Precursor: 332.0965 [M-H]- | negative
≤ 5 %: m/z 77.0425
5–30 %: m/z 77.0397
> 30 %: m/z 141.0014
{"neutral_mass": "333.1035", "formula": "C17H19NO4S", "fragments": "141.0014 C6H5O2S-; 77.0397 C6H5-", "smiles": "COC(C)C(=O)Nc1ccccc1CS(=O)(=O)c1ccccc1", "instrument": "Bruker timsTOF Pro 2", "collision_energy": "40 eV", "ccs": "170.5"}
